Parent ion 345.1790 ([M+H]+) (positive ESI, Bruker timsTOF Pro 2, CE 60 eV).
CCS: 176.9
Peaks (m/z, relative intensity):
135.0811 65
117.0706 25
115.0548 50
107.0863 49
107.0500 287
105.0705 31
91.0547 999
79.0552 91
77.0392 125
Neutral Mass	344.1712
Precursor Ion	C17H24F3N2O2+
Fragments	115.0548 C9H7+, 91.0547 C7H7+
Diagnostic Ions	91.0547 = benzyl/tropylium
Formula	C17H23F3N2O2
Rdbe	6
Groups	amide, secondary amine, benzene ring, piperidine, trifluoromethyl
Smiles	CCOc1ccccc1CNC1CCC(C(F)(F)F)N(C(C)=O)C1
